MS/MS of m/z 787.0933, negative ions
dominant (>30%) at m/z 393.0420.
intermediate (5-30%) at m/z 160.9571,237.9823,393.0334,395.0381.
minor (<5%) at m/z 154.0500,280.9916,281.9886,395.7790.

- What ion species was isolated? [2M-H]-
- Which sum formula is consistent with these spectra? C18H16Cl2N2O4
- Determine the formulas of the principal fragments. 237.9823 C11H6Cl2NO-, 160.9571 C6H3Cl2O-
- Structure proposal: O=C(NC1CCC(C(=O)O)C1)c1ccc(Oc2cccc(Cl)c2Cl)nc1
- MS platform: Bruker timsTOF Pro 2
- CE: 60 eV
- Collision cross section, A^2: 265.0
